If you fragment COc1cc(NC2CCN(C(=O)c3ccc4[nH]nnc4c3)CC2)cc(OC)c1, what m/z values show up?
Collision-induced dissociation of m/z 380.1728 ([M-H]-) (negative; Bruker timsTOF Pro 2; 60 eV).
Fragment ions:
HIGH (>30%): 117.033 [C8H5O-] / 173.046 [C8H5N4O-] / 227.094 [C12H11N4O-]. MID (5-30%): 89.026 / 123.032 / 145.041 / 185.047 [C9H5N4O-] / 186.054 / 187.061 [C9H7N4O-] / 199.062 [C10H7N4O-] / 225.078 [C12H9N4O-] / 364.143 [C19H18N5O3-].
Collision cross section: 218.5
